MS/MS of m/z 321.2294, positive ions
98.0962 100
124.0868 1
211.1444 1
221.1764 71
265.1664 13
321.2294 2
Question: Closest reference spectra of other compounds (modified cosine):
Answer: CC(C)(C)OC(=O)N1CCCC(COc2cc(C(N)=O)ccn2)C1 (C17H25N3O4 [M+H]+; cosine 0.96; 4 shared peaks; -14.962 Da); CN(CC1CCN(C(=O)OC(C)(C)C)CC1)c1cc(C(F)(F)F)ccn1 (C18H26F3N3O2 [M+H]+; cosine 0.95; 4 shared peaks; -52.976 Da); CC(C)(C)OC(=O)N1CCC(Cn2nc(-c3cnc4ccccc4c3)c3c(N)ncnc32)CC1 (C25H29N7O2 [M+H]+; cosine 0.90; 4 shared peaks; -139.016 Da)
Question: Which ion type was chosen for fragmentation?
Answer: [M+H]+
Question: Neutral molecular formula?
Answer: C17H28N4O2
Question: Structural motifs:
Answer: carbamate; piperidine; pyrimidine
Question: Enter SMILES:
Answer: n1cc(C)cnc1N(C)CC1CCN(C(=O)OC(C)(C)C)CC1
Question: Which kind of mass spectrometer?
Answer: Orbitrap ID-X
Question: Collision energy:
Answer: NCE 20
